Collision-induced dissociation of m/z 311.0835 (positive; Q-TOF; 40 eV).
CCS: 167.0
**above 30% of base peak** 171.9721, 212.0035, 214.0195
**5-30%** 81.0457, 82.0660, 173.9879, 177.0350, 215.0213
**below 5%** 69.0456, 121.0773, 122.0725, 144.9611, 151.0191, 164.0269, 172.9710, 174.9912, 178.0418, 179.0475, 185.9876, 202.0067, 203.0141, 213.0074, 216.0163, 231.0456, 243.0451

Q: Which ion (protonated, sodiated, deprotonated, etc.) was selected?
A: [M+H]+
Q: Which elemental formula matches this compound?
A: C14H16Cl2N4
Q: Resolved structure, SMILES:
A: Clc1ccc(N2CCC(NCc3ncc[nH]3)C2)c(Cl)c1
